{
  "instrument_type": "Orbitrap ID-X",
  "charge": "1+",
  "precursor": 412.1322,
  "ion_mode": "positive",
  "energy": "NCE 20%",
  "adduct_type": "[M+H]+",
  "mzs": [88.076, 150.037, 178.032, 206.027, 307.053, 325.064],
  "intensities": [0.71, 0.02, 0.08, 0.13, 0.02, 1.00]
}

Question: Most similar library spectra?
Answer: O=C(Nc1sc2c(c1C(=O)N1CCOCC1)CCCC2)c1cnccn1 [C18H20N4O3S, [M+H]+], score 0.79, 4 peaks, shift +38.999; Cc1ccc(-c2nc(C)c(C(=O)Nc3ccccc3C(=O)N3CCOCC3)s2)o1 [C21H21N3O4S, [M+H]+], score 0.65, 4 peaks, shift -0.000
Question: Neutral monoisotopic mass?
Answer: 411.1253
Question: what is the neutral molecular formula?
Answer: C21H21N3O4S
Question: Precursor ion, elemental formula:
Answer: C21H22N3O4S+
Question: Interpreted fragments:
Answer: 325.064 C17H13N2O3S+, 206.027 C10H8NO2S+, 178.032 C9H8NOS+, 88.076 C4H10NO+
Question: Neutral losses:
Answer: C4H9NO (morpholine) to 325.064
Question: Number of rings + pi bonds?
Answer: 13
Question: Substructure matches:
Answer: amide, lactam, thioether, benzene ring, morpholine
Question: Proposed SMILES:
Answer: O=C(CN1C(=O)CSc2ccccc21)Nc1ccccc1C(=O)N1CCOCC1
